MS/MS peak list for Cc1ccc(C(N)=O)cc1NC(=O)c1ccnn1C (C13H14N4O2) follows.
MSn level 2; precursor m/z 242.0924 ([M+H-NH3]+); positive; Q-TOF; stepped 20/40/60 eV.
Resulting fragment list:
[77.0386,88](C6H5+) [104.0496,68](C7H6N+) [109.0399,1000](C5H5N2O+) [159.0825,96] [160.0406,95](C9H6NO2+) [172.0759,73] [214.0982,162](C12H12N3O+) [242.0933,665](C13H12N3O2+)
Ion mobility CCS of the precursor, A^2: 154.1
